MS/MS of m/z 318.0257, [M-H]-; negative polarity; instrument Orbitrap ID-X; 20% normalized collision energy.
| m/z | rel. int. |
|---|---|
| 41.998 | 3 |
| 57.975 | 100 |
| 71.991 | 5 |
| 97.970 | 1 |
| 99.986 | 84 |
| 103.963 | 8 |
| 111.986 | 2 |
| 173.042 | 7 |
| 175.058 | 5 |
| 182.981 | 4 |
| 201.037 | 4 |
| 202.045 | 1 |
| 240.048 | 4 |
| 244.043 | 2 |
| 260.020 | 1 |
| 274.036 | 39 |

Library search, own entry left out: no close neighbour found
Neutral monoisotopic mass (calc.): 319.0337
What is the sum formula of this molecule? C15H13NO3S2
Which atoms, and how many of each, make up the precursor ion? C15H12NO3S2-
Formula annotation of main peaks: 274.036 C14H12NOS2-; 182.981 C7H5NOS2-; 175.058 C11H11S-; 173.042 C11H9S-; 103.963 C2H2NS2-; 99.986 C3H2NOS-; 71.991 C2H2NS-; 57.975 CNS-
What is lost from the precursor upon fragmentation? CO2 (carbon dioxide) to 274.036
Which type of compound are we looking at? Amino acids, peptides, and analogues
Which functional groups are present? carboxylic acid, lactam, thioether, benzene ring
Top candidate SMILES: CC(=Cc1ccccc1)C=C1SC(=S)N(CC(=O)O)C1=O
Identified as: Epalrestate
